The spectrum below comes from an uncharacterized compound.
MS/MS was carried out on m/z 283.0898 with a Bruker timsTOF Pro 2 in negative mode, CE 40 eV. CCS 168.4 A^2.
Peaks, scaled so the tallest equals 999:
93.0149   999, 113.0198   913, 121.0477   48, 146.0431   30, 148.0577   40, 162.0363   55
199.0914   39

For [M-H]- the neutral molecule weighs 283.0898 + 1.0073 = 284.0971.
Formula: C13H14F2N2O3, -0.6 ppm, RDBE 7 (one of 30 candidates at 10 ppm).
Peak-by-peak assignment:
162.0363 C9H5FNO-, loss of C4H8FNO2
113.0198 C6H3F2-, loss of C7H10N2O3
93.0149 C6H2F-, loss of C7H11FN2O3
Formula C13H14F2N2O3 - structure O=C(O)CN1CCN(C(=O)c2ccc(F)cc2F)CC1.
